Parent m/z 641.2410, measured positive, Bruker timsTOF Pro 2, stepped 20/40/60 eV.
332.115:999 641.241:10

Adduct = [2M+Na]+
Neutral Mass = 309.1259
Formula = C13H19N5O2S
Fragments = 332.115 C13H19N5NaO2S+
